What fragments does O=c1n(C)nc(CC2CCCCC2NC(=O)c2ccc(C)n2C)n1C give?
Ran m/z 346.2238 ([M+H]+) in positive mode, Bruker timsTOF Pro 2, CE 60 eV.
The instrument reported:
DOMINANT (>30%) at m/z 122.060 [C7H8NO+].
INTERMEDIATE (5-30%) at m/z 126.067 [C5H8N3O+],94.066 [C6H8N+].
MINOR (<5%) at m/z 96.081 [C6H10N+],81.070 [C6H9+],77.039 [C6H5+].
